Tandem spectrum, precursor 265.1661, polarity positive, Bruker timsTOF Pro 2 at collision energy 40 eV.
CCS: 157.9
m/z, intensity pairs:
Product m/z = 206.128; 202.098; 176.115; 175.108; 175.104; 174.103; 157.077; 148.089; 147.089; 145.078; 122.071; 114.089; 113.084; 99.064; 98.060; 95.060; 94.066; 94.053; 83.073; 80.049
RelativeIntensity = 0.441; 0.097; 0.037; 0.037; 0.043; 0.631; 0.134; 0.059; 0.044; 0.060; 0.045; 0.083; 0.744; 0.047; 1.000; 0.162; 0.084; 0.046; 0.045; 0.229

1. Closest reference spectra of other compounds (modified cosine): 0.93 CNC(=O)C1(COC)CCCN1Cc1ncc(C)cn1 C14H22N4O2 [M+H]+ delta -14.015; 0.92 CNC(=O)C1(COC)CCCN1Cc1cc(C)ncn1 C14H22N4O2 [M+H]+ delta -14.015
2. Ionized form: [M+H]+
3. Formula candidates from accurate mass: C13H20N4O2 (+0.7 ppm), C13H28OS2 (+2.5 ppm), C10H21FN4O3 (-3.6 ppm), C12H24O6 (+5.8 ppm), C12H25ClN2O2 (-6.2 ppm); 7 CHNOPSFCl formulas within 10 ppm
4. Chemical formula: C13H20N4O2
5. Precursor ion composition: C13H21N4O2+
6. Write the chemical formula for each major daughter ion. 206.128 C11H16N3O+, 174.103 C10H12N3+, 98.060 C5H8NO+, 95.060 C5H7N2+, 80.049 C5H6N+
7. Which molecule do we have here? 2-(methoxymethyl)-N-methyl-1-[(pyrimidin-2-yl)methyl]pyrrolidine-2-carboxamide
8. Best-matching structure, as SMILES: CNC(=O)C1(COC)CCCN1Cc1ncccn1
